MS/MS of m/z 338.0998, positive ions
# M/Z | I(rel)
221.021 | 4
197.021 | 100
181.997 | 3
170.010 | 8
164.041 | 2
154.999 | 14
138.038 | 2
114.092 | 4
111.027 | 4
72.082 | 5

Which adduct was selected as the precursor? [M+H]+. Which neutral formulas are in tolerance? C7H12F5N7O3 (+1.0 ppm), C15H19N3O2S2 (+1.9 ppm), C20H13F2NO2 (+3.2 ppm), C15H13F6NO (+7.1 ppm); 82 CHNOPSFCl formulas within 10 ppm. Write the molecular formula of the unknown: C15H19N3O2S2. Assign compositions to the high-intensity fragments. 221.021 C10H9N2S2+, 197.021 C8H9N2S2+, 114.092 C6H12NO+, 72.082 C4H10N+. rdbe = 8. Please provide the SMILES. CC(=O)NC(C(=O)Nc1nc(-c2ccc(C)s2)cs1)C(C)C. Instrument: Bruker timsTOF Pro 2. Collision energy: 40 eV. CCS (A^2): 180.0.
